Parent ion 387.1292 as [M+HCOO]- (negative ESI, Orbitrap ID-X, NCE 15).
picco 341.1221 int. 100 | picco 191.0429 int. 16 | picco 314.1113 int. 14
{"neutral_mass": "342.1304", "formula": "C15H17F3N4O2", "fragments": "341.1221 C15H16F3N4O2-; 314.1113 C14H15F3N3O2-", "smiles": "CC(C(=O)NC1(C#N)CCCCC1)n1nc(C(F)(F)F)ccc1=O"}
